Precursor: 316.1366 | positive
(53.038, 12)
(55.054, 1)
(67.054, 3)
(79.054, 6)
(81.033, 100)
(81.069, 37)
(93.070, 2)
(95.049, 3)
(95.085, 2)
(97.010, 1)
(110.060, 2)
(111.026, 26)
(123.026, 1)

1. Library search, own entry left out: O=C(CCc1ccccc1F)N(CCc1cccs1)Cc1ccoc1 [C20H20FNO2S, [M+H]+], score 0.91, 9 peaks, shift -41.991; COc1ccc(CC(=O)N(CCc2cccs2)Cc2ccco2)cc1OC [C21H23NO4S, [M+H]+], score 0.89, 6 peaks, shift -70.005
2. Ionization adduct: [M+H]+
3. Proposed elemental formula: C18H21NO2S
4. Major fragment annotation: 111.026 C6H7S+; 81.069 C6H9+; 81.033 C5H5O+; 79.054 C6H7+; 53.038 C4H5+
5. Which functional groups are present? amide; furan; thiophene
6. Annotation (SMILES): O=C(C1CC=CCC1)N(CCc1cccs1)Cc1ccoc1
7. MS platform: Orbitrap ID-X
8. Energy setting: NCE 60%
